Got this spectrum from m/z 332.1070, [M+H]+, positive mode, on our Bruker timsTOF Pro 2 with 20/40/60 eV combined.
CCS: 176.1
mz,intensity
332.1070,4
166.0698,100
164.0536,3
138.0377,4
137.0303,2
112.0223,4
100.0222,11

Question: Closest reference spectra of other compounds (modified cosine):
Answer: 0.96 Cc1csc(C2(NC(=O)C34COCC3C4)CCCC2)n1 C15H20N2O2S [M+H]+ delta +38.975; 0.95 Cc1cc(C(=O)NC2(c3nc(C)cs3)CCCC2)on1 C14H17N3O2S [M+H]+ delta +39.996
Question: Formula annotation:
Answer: C16H17N3O3S
Question: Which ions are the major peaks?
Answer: 166.0698 C9H12NS+; 138.0377 C7H8NS+; 112.0223 C5H6NS+; 100.0222 C4H6NS+
Question: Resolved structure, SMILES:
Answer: Cc1csc(C2(NC(=O)c3cccc(C(=O)O)n3)CCCC2)n1
Question: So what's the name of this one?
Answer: 6-{[1-(4-methyl-1,3-thiazol-2-yl)cyclopentyl]carbamoyl}pyridine-2-carboxylic acid
